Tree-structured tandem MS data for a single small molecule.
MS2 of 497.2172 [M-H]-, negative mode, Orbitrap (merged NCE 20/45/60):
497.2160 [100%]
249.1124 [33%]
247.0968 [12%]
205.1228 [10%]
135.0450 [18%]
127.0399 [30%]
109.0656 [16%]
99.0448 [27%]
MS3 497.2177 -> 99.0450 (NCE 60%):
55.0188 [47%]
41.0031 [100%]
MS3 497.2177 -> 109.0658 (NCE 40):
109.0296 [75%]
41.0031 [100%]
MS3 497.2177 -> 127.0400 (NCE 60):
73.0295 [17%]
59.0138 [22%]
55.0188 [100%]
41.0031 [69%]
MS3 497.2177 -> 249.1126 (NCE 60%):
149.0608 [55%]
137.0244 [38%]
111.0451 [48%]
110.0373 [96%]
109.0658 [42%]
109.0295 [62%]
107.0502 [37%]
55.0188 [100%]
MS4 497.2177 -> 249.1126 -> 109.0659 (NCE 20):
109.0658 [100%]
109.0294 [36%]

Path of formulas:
C28H33O8- -(C23H26O6)-> C5H7O2-
C28H33O8- -(C21H24O7)-> C7H9O-
C28H33O8- -(C22H26O5)-> C6H7O3-
C28H33O8- -(C14H16O4)-> C14H17O4- -(C7H8O3)-> C7H9O-
Formula: C28H34O8
Class: Dihydrofurans
Smiles: CC=CC=CC(O)=C1C(=O)C2(C)C(=O)C(C)(O)C1C(C1(C)OC(=O)C(C)=C1O)C2C(=O)CCC=CC
Name: Dihydrotrichotetronine
Reported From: Trichoderma citrinoviride
